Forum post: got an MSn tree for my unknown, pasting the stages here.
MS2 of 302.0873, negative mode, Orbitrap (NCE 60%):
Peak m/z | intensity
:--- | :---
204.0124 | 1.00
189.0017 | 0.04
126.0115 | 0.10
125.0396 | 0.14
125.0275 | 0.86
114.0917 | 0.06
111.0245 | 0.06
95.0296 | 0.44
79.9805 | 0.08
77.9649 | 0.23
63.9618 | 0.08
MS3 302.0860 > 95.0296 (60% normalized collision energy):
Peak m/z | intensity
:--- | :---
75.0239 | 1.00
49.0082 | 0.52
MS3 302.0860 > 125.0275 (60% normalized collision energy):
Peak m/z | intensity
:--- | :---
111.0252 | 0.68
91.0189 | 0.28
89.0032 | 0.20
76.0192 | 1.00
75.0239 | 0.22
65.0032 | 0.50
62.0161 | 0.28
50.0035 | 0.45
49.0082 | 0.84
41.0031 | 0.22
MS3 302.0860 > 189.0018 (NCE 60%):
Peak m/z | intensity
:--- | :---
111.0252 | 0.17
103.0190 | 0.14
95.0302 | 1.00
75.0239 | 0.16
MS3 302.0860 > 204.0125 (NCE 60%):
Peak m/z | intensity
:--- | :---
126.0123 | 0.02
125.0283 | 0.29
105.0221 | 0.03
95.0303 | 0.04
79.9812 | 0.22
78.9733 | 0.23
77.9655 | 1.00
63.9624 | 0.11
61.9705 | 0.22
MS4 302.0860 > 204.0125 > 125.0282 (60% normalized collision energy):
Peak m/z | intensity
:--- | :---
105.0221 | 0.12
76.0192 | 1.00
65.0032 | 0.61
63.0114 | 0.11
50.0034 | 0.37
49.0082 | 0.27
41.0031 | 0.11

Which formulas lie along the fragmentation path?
C13H17FNO4S- -(C7H13NO4S)-> C6H4F-
C13H17FNO4S- -(C3H11FO2)-> C10H6NO2S-
Adduct: [M-H]-
Formula: C13H18FNO4S
Smiles: c1(OC)ccc(F)cc1S(=O)(=O)NCC1(O)CCCC1
